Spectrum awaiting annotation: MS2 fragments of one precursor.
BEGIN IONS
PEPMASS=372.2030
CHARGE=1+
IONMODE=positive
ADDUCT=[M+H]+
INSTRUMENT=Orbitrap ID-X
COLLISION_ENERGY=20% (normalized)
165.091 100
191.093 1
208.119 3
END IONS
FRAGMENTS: 208.119 C9H14N5O+; 165.091 C10H13O2+
FORMULA: C19H25N5O3
RDBE: 10
SMILES: COc1ccc(C(C)NC(=O)N2CCN(c3ncccn3)CC2)cc1OC
